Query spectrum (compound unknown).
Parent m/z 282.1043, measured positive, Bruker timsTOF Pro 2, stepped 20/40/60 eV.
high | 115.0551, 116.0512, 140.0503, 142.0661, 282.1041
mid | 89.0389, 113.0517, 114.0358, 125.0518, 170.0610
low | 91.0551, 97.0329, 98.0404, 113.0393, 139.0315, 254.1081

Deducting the [M+H]+ adduct from the precursor gives 282.1043 - 1.0073 = 281.0970 Da.
Neutral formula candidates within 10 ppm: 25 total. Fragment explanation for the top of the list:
C13H13F2N3O2 -2.0 ppm, 99%
C16H12FN3O +2.1 ppm, 99%
C14H17FNO2P -3.8 ppm, 99%
C13H16FN3OS -9.9 ppm, 99%
C16H12FN3O or C13H13F2N3O2? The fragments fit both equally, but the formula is C16H12FN3O (+2.1 ppm, RDBE 12).
Which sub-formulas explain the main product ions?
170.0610 C11H8NO+, loss of C5H5FN2
125.0518 C6H6FN2+, loss of C10H7NO
113.0517 C5H6FN2+, loss of C11H7NO
97.0329 C5H4FN+, loss of C11H9N2O
Assign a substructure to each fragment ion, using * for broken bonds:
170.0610 *C(=O)C1(c2ccc(C#N)cc2)CC1
113.0517 *Nc1ccncc1F
97.0329 *c1ccncc1F
The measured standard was 1-(4-cyanophenyl)-N-(3-fluoropyridin-4-yl)cyclopropane-1-carboxamide (C16H12FN3O), SMILES N#Cc1ccc(C2(C(=O)Nc3ccncc3F)CC2)cc1.
